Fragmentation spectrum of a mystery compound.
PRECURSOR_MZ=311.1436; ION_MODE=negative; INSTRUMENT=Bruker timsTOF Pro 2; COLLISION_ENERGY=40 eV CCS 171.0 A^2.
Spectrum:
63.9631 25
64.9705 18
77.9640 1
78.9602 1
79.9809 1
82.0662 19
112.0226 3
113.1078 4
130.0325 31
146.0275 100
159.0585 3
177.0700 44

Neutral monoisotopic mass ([M-H]-): 311.1436 + 1.0073 = 312.1509 Da
There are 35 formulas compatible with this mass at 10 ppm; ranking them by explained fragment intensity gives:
C15H24N2O3S +0.4 ppm, 100%
C12H25FN2O4S -3.3 ppm, 100%
C9H25N6O2PS +3.7 ppm, 100%
C8H21FN8O2S +5.3 ppm, 100%
C8H24N8OS2 -1.8 ppm, 82%
Equal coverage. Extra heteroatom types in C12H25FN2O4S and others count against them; C15H24N2O3S stands (+0.4 ppm, RDBE 5).
Identify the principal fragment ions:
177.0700 C6H13N2O2S-, loss of C9H10O
146.0275 C5H8NO2S-, loss of C10H15NO
130.0325 C5H8NOS-, loss of C10H15NO2
82.0662 C5H8N-, loss of C10H15NO3S
63.9631 O2S-, loss of C15H23N2O
Observed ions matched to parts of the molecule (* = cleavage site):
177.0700 *S(=O)(=O)NC1(CN)CCCC1
146.0275 *C1(NS(*)(=O)=O)CCCC1
82.0662 *NC1(*)CCCC1
What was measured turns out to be COCc1ccccc1CS(=O)(=O)NC1(CN)CCCC1, i.e. C15H24N2O3S.
